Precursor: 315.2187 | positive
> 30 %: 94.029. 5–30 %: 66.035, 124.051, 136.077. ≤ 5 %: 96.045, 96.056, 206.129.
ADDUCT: [M+H]+
FORMULA: C18H26N4O
SMILES: CC(C)n1cccc1C(=O)Nc1cc(C2CCCCC2)nn1C
INSTRUMENT: Bruker timsTOF Pro 2
COLLISION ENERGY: 60 eV
CCS: 188.2
